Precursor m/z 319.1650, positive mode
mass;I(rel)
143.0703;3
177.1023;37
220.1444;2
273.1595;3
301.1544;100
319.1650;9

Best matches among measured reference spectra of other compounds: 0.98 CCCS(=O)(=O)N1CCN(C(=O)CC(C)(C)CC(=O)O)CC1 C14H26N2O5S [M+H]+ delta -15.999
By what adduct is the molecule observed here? [M+H]+
Which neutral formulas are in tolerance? C17H22N2O4 (-0.7 ppm), C14H26ClF3O2 (+1.2 ppm), C8H21F3N8S (+4.8 ppm); 20 CHNOPSFCl formulas within 5 ppm
Elemental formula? C17H22N2O4
Neutral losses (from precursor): H2O (water) to 301.1544, CH2O2 (formic acid (or H2O + CO)) to 273.1595
Class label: Organoheterocyclic compounds / Indoles and derivatives
Candidate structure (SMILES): CC(=O)N1CCc2cc(NC(=O)CC(C)(C)CC(=O)O)ccc21
Known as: 5-[(1-acetyl-2,3-dihydro-1H-indol-5-yl)amino]-3,3-dimethyl-5-oxopentanoic acid
Instrument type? Orbitrap ID-X
Energy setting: NCE 20
